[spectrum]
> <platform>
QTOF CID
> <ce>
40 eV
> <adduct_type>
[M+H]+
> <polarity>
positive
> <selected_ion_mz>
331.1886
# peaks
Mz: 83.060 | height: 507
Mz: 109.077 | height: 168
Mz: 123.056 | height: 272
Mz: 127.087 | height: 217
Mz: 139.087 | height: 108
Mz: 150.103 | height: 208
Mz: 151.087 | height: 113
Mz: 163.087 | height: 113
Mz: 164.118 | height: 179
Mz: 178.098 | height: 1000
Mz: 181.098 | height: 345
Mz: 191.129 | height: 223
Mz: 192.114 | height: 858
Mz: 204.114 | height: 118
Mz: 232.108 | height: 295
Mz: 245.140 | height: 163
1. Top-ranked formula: C16H22N6O2
2. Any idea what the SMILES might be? C1(=O)CCC(NC(=O)CCn2cccn2)C(c2nccn2C)N1C
3. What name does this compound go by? N-[(2R,3R)-1-methyl-2-(1-methyl-1H-imidazol-2-yl)-6-oxopiperidin-3-yl]-3-(1H-pyrazol-1-yl)propanamide
